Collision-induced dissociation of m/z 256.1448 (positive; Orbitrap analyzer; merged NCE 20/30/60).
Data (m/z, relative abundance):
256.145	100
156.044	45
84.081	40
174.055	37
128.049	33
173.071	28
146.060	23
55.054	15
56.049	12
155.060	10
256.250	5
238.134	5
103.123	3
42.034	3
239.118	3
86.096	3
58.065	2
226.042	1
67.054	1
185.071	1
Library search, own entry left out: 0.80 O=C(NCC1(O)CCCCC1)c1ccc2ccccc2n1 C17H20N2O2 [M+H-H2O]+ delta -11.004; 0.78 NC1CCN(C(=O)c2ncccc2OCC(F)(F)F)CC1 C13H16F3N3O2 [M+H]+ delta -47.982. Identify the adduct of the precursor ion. [M+H]+. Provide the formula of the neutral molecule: C15H17N3O. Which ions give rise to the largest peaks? 173.071 C10H9N2O+; 156.044 C10H6NO+; 128.049 C9H6N+; 84.081 C5H10N+; 55.054 C4H7+. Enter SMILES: O=C(NC1CCNCC1)c1cccc2cccnc12.
